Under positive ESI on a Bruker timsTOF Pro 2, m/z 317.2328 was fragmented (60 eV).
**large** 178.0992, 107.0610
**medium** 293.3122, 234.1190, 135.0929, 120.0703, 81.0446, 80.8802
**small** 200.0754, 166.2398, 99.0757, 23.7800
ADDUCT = [M+H]+
NEUTRAL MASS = 316.2263
PRECURSOR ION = C18H29N4O+
FRAGMENTS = 178.0992 C9H12N3O+; 135.0929 C8H11N2+; 120.0703 C7H8N2+; 107.0610 C6H7N2+; 81.0446 C4H5N2+
FORMULA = C18H28N4O
RDBE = 7
GROUPS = urea; pyrrolidine; imidazole
SMILES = O=C(NCc1cnc2n1CCCC2)N1CCC2(CCCCC2)C1
